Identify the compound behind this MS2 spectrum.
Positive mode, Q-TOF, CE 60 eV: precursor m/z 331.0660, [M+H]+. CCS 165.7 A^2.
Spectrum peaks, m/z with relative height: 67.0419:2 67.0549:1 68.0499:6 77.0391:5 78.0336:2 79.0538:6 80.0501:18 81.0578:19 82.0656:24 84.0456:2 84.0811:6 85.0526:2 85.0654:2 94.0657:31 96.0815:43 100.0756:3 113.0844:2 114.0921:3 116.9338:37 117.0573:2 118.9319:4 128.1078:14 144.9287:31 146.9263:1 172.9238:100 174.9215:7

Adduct [M+H]+ -> M = 331.0660 - 1.0073 = 330.0587 Da
The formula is C13H19BrN2O3 (+2.5 ppm, RDBE 5).
My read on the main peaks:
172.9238 C5H2BrO2+, loss of C8H18N2O
144.9287 C4H2BrO+, loss of C9H18N2O2
116.9338 C3H2Br+, loss of C10H18N2O3
96.0815 C6H10N+, loss of C7H10BrNO3
94.0657 C6H8N+, loss of C7H12BrNO3
The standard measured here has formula C13H19BrN2O3 and structure COC1CC(CN(C)C(=O)c2coc(Br)c2)N(C)C1.
